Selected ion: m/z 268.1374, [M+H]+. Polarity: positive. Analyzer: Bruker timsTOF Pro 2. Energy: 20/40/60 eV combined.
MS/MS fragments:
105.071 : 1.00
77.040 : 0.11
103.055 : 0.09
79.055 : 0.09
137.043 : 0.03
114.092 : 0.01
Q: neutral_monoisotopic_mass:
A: 267.1293
Q: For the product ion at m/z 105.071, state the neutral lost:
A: C6H13NO2S
Q: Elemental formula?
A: C14H21NO2S
Q: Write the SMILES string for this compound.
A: CCCNC(=O)C(C)S(=O)Cc1cccc(C)c1
